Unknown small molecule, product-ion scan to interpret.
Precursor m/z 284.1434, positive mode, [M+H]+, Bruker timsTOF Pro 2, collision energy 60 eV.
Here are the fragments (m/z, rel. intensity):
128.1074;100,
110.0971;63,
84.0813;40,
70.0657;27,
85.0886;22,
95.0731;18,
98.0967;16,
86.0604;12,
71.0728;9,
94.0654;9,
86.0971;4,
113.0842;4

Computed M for [M+H]+: 284.1434 - 1.0073 = 283.1361
formula_candidates=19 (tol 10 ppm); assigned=C13H21N3O2S; error=+2.4 ppm; rdbe=5
Breaking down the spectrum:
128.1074 C7H14NO+, loss of C6H8N2OS
110.0971 C7H12N+, loss of C6H10N2O2S
85.0886 C5H11N+, loss of C8H11N2O2S
84.0813 C5H10N+, loss of C8H12N2O2S
70.0657 C4H8N+, loss of C9H14N2O2S
This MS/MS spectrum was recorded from Cc1nc(NC(=O)CN2CC(C)OC(C)C2)sc1C, which has the formula C13H21N3O2S.
